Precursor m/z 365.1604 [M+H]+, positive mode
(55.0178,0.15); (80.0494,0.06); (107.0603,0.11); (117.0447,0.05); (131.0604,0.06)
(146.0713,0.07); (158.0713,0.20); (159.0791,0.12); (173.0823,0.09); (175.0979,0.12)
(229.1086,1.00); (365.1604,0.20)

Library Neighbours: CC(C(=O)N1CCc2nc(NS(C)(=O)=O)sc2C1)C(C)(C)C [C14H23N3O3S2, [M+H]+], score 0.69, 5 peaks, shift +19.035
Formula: C20H20N4O3
Fragments: 229.1086 C12H13N4O+, 158.0713 C9H8N3+, 55.0178 C3H3O+
Smiles: COc1ccc2c(c1)CC(C(=O)NCc1ccnc(-n3ccnc3)c1)CO2
Instrument: Orbitrap ID-X, MSn scans merged into one pseudo-MS2
Collision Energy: merged NCE 20/40/45/60
